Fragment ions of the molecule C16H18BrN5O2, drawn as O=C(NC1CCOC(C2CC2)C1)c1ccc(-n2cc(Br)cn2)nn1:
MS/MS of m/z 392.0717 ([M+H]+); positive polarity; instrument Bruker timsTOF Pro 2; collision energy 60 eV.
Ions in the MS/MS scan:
77.0401	334	C6H5+
79.0548	551	C6H7+
81.0714	225	C6H9+
91.0546	453	C7H7+
116.9339	229
171.9512	999
194.9566	170
250.9565	254	C8H4BrN4O+
CCS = 188.8
